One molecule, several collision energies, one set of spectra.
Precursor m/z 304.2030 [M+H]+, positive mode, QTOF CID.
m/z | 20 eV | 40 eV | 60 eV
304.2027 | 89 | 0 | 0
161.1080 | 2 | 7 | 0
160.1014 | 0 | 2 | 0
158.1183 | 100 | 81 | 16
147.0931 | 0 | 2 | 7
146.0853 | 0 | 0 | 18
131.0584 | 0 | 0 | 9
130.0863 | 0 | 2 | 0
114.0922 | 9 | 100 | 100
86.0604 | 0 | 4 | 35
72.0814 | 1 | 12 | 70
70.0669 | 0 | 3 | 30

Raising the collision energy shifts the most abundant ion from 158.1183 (C8H16NO2+) to 114.0922 (C6H12NO+).
Exercise: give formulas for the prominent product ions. 158.1183 C8H16NO2+; 146.0853 C9H10N2+; 114.0922 C6H12NO+; 86.0604 C4H8NO+; 72.0814 C4H10N+; 70.0669 C4H8N+. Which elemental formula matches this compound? C17H25N3O2. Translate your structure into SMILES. Cc1cc2ncn(CC(O)CN3CCCOCC3)c2cc1C.
